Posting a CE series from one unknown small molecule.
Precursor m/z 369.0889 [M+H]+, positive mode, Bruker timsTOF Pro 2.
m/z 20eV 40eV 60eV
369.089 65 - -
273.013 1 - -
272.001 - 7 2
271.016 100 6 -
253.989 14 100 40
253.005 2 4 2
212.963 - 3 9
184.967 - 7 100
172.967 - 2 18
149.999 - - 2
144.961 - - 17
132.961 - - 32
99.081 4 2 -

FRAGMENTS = 271.016 C10H9Cl2N4O+; 253.989 C10H6Cl2N3O+; 144.961 C6H3Cl2+
FORMULA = C16H18Cl2N4O2
SMILES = C1CC(CC)(NC(=O)c2nc(C)n(-c3c(Cl)cccc3Cl)n2)CO1
NAME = 1-(2,6-dichlorophenyl)-N-(3-ethyloxolan-3-yl)-5-methyl-1H-1,2,4-triazole-3-carboxamide
